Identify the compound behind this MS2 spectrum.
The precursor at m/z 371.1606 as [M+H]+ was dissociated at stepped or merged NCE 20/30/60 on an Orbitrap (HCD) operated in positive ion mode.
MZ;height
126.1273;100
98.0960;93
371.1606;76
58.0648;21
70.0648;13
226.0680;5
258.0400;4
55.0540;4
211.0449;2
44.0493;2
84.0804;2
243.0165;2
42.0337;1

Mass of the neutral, [M+H]+ basis: 371.1606 - 1.0073 = 370.1533 Da
Neutral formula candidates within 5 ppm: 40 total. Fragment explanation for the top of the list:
C11H24F2N8S2 0.0 ppm, 98%
C13H22N8O3S -0.6 ppm, 99%
C21H26N2S2 -1.1 ppm, 100%
The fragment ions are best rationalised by C21H26N2S2 (delta -1.1 ppm, RDBE 10).
So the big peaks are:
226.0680 C14H12NS+, loss of C7H15NS
126.1273 C8H16N+, loss of C13H11NS2
98.0960 C6H12N+, loss of C15H15NS2
70.0648 C4H8N+, loss of C17H19NS2
58.0648 C3H8N+, loss of C18H19NS2
Fragment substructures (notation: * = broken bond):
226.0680 *CCN1c2ccccc2Sc2ccc(*)cc21
126.1273 *CCC1CCCCN1C
98.0960 *C1CCCCN1C
70.0648 *CCCN(*)C
What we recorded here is thioridazine, with formula C21H26N2S2 and SMILES CSc1ccc2c(c1)N(CCC1CCCCN1C)c1ccccc1S2.
